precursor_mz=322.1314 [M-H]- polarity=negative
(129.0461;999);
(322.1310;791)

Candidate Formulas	C17H17N5O2 (+1.4 ppm), C14H18FN5O3 (-2.1 ppm), C17H25NOS2 (+2.8 ppm), C12H17F4N5O (+5.4 ppm), C14H23F2NO3S (+6.2 ppm); 36 CHNOPSFCl formulas within 10 ppm
Formula	C17H17N5O2
Rdbe	12
Groups	amide; pyridine; pyrazole
Smiles	Cn1nccc1C1OCCC1NC(=O)c1ccnc2ccncc12
Instrument	Bruker timsTOF Pro 2
Collision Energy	20/40/60 eV combined
Ccs	176.0
